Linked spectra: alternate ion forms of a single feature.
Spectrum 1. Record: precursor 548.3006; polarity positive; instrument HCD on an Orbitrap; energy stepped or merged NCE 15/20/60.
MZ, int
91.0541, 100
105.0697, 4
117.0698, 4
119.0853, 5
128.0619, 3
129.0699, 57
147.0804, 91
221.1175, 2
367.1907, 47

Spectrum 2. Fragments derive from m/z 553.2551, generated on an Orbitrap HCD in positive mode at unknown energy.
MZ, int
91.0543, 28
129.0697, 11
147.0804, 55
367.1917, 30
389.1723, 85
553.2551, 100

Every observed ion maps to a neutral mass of 530.2668 from 548.3006 as [M+NH4]+, 530.2659 from 553.2551 as [M+Na]+.
Question: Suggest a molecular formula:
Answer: C33H38O6
Question: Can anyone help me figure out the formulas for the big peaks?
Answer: from the [M+Na]+ precursor, 389.1723 C23H26NaO4+; 367.1917 C23H27O4+; 147.0804 C10H11O+; 129.0697 C10H9+; 91.0543 C7H7+
Question: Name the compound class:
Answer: Triradylcglycerols
Question: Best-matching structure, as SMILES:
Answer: O=C(CCCc1ccccc1)OCC(COC(=O)CCCc1ccccc1)OC(=O)CCCc1ccccc1
Question: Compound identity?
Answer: Glycerol phenylbutyrate
